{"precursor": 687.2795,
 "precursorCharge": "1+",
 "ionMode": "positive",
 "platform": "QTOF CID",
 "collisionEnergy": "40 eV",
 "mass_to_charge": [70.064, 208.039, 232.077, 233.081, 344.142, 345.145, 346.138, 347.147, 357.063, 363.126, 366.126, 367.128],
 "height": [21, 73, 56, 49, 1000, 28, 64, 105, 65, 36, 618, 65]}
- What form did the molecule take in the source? [2M+H]+
- Write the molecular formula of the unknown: C18H21N3O2S
- Groups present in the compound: amide; thioether; benzene ring; pyrrolidine
- Title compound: 3-[1-(2,3-dihydro-1-benzothiophene-2-carbonyl)pyrrolidin-2-yl]-5-(propan-2-yl)-1,2,4-oxadiazole
- Best-matching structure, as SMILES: CC(C)c1nc(C2CCCN2C(=O)C2Cc3ccccc3S2)no1
